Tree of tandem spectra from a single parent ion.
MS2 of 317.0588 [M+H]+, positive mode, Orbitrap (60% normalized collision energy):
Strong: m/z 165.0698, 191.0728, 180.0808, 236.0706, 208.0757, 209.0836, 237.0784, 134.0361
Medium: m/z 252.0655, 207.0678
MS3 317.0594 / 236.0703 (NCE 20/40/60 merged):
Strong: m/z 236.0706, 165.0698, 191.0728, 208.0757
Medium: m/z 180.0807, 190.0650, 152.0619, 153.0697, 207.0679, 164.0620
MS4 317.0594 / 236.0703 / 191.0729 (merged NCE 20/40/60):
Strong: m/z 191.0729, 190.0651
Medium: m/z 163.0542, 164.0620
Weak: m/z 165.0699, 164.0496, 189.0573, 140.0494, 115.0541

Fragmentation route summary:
C15H13N2O4S+, minus H3NO2S gives C15H10NO2+, minus CHO2 gives C14H9N+
1. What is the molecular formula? C15H12N2O4S
2. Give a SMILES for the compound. NS(=O)(=O)c1ccc(Nc2cc(=O)oc3ccccc23)cc1
